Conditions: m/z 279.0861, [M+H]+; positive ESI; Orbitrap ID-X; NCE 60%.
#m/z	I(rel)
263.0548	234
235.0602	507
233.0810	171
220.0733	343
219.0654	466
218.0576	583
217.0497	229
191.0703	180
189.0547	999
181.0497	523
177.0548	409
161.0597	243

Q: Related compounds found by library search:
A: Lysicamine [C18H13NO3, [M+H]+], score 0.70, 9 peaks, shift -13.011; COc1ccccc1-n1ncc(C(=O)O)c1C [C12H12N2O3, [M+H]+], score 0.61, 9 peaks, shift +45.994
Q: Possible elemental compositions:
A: C12H16F2O3S (0.0 ppm), C14H14O6 (-0.8 ppm), C12H14ClF3N2 (-3.4 ppm), C15H18OS2 (-3.9 ppm), C9H14F4O5 (+3.9 ppm); 20 CHNOPSFCl formulas within 5 ppm
Q: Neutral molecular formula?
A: C14H14O6
Q: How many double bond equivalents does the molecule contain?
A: 8
Q: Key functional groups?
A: carboxylic acid; methoxy; benzene ring
Q: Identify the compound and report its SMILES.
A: COc1cc(OC)c2c(=O)cc(CCC(=O)O)oc2c1
Q: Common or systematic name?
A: 3-(5,7-dimethoxy-4-oxochromen-2-yl)propanoic acid
